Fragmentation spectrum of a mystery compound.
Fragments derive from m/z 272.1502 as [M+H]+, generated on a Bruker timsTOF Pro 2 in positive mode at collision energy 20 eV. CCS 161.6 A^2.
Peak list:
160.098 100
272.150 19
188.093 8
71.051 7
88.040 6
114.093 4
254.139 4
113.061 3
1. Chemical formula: C13H21NO5
2. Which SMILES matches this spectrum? O=C(O)CN(C(=O)CC1CCCO1)C1CCOCC1
